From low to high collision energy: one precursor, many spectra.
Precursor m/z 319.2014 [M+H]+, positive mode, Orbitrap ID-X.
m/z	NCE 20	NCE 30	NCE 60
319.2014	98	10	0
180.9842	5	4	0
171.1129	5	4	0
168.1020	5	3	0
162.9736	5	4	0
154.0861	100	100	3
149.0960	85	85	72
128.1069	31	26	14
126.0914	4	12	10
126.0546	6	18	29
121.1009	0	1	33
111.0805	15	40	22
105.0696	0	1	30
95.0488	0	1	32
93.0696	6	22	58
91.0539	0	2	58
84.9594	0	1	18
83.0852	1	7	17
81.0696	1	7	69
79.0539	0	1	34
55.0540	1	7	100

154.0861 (C8H12NO2+) rules the low-energy spectrum, and 55.0540 (C4H7+) rules the high-energy one.
{"formula": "C18H26N2O3", "smiles": "Cc1cc(CCNC(=O)N2CCC3(CCOC3)C2)cc(C)c1O"}
